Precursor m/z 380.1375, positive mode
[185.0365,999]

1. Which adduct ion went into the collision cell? [M+H]+
2. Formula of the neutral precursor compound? C18H22ClN3O4
3. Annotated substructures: amide; methoxy; benzene ring; pyrazole; aryl chloride
4. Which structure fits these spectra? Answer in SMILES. COc1cc(CNC(=O)c2n[nH]c3c2CC(C)OC3C)cc(Cl)c1OC
5. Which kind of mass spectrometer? Orbitrap ID-X
6. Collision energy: NCE 15%
